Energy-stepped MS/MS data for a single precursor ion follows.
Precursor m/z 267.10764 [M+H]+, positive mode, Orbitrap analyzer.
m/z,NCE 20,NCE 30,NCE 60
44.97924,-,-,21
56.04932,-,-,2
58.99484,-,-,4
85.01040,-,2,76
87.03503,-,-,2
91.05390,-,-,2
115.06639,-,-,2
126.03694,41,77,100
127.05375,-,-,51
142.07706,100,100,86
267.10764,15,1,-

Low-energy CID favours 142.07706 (C6H9FN3+), whereas high-energy CID favours 126.03694 (C6H8NS+).
- Assign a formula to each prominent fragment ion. 142.07706 C6H9FN3+, 126.03694 C6H8NS+
- What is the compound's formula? C12H15FN4S
- Give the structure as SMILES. CCc1ncnc(NCc2sc(C)nc2C)c1F
